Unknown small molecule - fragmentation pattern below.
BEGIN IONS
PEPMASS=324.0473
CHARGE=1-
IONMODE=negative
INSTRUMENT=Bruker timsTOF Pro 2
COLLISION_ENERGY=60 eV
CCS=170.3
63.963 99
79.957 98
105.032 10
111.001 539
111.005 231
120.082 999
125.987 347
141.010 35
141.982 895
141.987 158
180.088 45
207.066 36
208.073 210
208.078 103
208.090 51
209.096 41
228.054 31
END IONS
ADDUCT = [M-H]-
NEUTRAL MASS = 325.0539
FRAGMENTS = 141.010 C7H6ClO-; 125.987 C6H3ClO-; 120.082 C8H10N-; 111.001 C6H4Cl-; 79.957 O3S-; 63.963 O2S-
FORMULA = C15H16ClNO3S
RDBE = 8
NAME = 5-chloro-N-(2,3-dimethylphenyl)-2-methoxybenzene-1-sulfonamide
SMILES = COc1ccc(Cl)cc1S(=O)(=O)Nc1cccc(C)c1C
